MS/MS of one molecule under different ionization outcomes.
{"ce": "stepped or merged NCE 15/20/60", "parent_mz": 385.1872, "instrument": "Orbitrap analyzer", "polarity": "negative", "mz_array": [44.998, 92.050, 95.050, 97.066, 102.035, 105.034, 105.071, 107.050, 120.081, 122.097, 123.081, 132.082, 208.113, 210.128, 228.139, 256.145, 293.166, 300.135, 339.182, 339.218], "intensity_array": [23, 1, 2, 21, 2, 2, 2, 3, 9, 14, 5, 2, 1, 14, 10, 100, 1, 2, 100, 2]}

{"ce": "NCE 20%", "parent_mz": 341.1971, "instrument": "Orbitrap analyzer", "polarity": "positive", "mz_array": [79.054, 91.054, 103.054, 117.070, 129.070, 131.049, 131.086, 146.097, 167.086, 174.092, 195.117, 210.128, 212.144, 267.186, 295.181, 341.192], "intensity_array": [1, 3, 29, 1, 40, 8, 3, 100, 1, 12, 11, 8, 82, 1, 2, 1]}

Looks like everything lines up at 340.1890 from 385.1872 as [M+HCOO]-; 340.1898 from 341.1971 as [M+H]+ neutral.
{"formula": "C19H24N4O2", "fragments": "from the [M+HCOO]- precursor, 339.182 C19H23N4O2-; 256.145 C15H18N3O-; 120.081 C8H10N-; 97.066 C6H9O-", "smiles": "O=C(NC1CC1)C(c1ccccc1)n1cc(C2(O)CCCCC2)nn1"}
